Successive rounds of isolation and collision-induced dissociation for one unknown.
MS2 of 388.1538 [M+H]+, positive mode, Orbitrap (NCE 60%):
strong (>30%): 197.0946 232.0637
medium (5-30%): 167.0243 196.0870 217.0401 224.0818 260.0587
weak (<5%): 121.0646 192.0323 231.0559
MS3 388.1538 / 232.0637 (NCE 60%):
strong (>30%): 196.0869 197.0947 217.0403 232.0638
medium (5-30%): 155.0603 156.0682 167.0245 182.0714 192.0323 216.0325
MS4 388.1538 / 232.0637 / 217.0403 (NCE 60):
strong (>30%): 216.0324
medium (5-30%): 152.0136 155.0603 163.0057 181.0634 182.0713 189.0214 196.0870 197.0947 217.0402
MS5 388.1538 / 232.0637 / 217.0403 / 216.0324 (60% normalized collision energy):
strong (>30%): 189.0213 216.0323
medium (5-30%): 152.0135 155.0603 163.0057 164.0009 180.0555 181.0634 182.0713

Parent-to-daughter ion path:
C19H23ClN5O2+, minus C7H12N2O2 gives C12H11ClN3+, minus CH3 gives C11H8ClN3+, minus H gives C11H7ClN3+
Give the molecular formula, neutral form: C19H22ClN5O2. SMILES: Cc1cc(C)nc(Nc2ccc(Cl)c(C(=O)N(C)C3CCN(C)C3=O)c2)n1.
